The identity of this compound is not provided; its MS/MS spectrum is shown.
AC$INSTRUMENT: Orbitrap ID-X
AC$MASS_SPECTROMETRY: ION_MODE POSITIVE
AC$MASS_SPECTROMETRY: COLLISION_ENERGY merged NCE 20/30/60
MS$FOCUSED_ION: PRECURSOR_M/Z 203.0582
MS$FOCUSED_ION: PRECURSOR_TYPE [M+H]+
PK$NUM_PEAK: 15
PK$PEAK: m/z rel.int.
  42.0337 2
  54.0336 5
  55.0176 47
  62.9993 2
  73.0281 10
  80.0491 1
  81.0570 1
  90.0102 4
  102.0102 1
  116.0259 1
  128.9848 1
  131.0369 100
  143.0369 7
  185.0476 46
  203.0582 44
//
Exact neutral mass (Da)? 202.0509. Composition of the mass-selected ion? C8H12ClN2O2+. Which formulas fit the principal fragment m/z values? 185.0476 C8H10ClN2O+; 143.0369 C6H8ClN2+; 131.0369 C5H8ClN2+; 73.0281 C3H5O2+; 55.0176 C3H3O+. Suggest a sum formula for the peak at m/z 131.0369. C5H8ClN2+. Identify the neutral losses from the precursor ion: H2O (water) to 185.0476; C2H4O2 (acetic acid) to 143.0369. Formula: C8H11ClN2O2. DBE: 4. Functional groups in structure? carboxylic acid; pyrazole; aryl chloride. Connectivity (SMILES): Cc1nn(CCC(=O)O)c(C)c1Cl.
